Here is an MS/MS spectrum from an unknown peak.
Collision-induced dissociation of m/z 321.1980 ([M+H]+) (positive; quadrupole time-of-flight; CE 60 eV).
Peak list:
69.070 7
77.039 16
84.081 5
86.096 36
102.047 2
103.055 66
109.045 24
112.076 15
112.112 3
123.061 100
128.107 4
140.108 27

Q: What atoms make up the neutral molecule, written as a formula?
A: C18H25FN2O2
Q: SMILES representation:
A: CC(CC(=O)NCCC(=O)N1CCCCC1)c1ccccc1F
